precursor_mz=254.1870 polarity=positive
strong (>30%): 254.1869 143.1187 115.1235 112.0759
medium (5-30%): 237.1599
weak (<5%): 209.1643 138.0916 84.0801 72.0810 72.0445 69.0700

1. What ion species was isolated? [M+H]+
2. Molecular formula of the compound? C13H23N3O2
3. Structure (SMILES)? CC(C)C1C(=O)NCCN1C(=O)C1CCC(N)C1
4. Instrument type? Bruker timsTOF Pro 2
5. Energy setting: 20 eV
6. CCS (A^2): 162.6
